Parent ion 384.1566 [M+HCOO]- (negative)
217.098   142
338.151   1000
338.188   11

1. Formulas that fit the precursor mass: C19H21N3O3 (+0.3 ppm), C9H19F2N9O3 (+1.5 ppm), C14H30ClN3S2 (+4.2 ppm); 22 CHNOPSFCl formulas within 5 ppm
2. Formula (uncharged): C19H21N3O3
3. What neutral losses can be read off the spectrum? CH2O2 (formic acid from the adduct) to 338.151
4. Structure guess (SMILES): n1cccc(CC(NC(=O)c2ccccc2)C(=O)NC2CCOC2)c1
5. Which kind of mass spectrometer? Orbitrap ID-X
6. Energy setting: 15% (normalized)
